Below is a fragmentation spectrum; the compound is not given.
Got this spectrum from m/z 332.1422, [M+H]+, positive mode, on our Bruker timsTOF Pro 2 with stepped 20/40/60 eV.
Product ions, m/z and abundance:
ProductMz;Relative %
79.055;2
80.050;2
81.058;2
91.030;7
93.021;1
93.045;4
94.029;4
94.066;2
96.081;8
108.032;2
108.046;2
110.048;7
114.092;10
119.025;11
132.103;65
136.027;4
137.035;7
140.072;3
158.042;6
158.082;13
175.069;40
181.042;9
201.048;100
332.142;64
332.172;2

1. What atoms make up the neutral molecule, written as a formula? C14H19F2N3O4
2. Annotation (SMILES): C1C(CO)CC(CO)N1C(=O)Nc1cccc(OCC(F)F)n1
